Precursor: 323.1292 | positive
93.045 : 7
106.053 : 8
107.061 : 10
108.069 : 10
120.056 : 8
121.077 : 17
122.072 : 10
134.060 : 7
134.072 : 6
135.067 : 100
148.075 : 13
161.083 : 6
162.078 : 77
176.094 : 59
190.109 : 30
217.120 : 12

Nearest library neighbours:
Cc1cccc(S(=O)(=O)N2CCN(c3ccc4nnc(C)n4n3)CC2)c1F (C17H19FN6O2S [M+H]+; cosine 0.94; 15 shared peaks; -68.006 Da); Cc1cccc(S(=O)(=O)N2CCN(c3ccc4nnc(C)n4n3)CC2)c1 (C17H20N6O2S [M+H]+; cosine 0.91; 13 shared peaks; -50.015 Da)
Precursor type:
[M+H]+
Neutral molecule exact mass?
322.1212
Which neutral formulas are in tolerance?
C13H18N6O2S (+2.3 ppm), C10H22ClF3N4S (+4.2 ppm), C14H27O2PS2 (+9.0 ppm), C13H20F6S (+9.1 ppm); 59 CHNOPSFCl formulas within 10 ppm
Chemical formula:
C13H18N6O2S
Fragmentation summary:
217.120 C10H13N6+; 190.109 C9H12N5+; 176.094 C8H10N5+; 162.078 C7H8N5+; 161.083 C8H9N4+; 135.067 C6H7N4+
Functional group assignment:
sulfonamide; piperazine
Top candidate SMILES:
Cc1nnc2ccc(N3CCN(S(=O)(=O)C4CC4)CC3)nn12
Compound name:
1-(cyclopropanesulfonyl)-4-{3-methyl-[1,2,4]triazolo[4,3-b]pyridazin-6-yl}piperazine
Which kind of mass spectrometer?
Bruker timsTOF Pro 2
CE:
60 eV
CCS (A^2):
168.8
